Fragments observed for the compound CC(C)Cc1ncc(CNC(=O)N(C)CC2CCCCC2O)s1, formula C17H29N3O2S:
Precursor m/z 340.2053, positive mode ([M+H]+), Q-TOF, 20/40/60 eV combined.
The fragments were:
197.0749/100[C9H13N2OS+] 340.2054/43[C17H30N3O2S+] 142.0693/36[C7H12NS+] 112.0222/32[C5H6NS+] 144.1392/25[C8H18NO+] 322.1948/21[C17H28N3OS+] 154.0203/21[C6H6N2OS+] 95.0862/16[C7H11+]
Collision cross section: 189.0
